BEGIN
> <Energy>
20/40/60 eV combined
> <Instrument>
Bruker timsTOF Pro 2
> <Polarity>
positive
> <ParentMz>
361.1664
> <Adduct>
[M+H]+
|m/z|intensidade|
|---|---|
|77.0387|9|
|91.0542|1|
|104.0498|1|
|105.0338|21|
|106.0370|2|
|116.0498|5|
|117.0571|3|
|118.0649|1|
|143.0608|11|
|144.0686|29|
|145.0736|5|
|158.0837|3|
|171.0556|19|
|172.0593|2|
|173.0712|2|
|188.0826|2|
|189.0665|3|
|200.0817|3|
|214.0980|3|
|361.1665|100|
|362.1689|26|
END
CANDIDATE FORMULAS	C14H20N10S (-0.5 ppm), C21H20N4O2 (+1.4 ppm), C17H29Cl2F3 (-2.0 ppm), C16H28F4S2 (+6.3 ppm); 78 CHNOPSFCl formulas within 10 ppm
FORMULA	C21H20N4O2
DIAGNOSTIC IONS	105.0338 = benzoyl; 77.0387 = phenyl
SMILES	O=C(c1ccccc1)N1CCN(C(=O)c2ccc(-n3ccnc3)cc2)CC1
